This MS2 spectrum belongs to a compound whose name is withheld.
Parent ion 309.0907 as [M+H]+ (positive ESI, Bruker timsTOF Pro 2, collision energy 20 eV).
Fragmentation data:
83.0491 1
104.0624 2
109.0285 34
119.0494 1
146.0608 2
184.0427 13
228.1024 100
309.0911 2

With [M+H]+ as the ion type, we get M = 309.0907 - 1.0073 = 308.0834.
Mass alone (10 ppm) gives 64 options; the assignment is C14H16N2O4S, error +1.1 ppm, RDBE 8.
Consistent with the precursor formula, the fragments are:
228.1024 C14H14NO2+, loss of H3NO2S
184.0427 C8H10NO2S+, loss of C6H7NO2
109.0285 C6H5O2+, loss of C8H12N2O2S
Answer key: 2-methyl-N-{[4-(sulfamoylmethyl)phenyl]methyl}furan-3-carboxamide (C14H16N2O4S); SMILES Cc1occc1C(=O)NCc1ccc(CS(N)(=O)=O)cc1
